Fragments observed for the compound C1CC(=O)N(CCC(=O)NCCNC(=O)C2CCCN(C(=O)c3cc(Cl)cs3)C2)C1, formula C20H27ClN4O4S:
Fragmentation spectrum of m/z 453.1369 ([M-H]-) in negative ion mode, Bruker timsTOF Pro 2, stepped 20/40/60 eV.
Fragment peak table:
>30%: 368.0834 [C16H19ClN3O3S-] / 453.1389 [C20H26ClN4O4S-]
5-30%: 110.0211 / 110.0587 / 153.0670 [C7H9N2O2-] / 207.1148 [C11H15N2O2-] / 250.1296 / 251.1185 / 335.1684
<5%: 84.0444 [C4H6NO-] / 124.0402 [C6H6NO2-] / 139.0491 / 221.0936 [C11H13N2O3-]
CCS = 205.3
